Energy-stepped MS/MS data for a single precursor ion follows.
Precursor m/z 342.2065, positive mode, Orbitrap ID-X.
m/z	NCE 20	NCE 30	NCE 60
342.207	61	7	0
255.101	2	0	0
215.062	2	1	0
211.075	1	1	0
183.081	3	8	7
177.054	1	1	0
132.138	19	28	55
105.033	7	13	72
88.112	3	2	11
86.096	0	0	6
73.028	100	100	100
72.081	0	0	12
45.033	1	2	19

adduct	[M]+
fragments	132.138 C7H18NO+, 105.033 C7H5O+, 88.112 C5H14N+, 73.028 C3H5O2+, 72.081 C4H10N+, 45.033 C2H5O+
formula	C21H28NO3+
smiles	C(C)[N+](C)(CC)CCOC(=O)C(O)(c1ccccc1)c1ccccc1
name	Methylbenactyzium
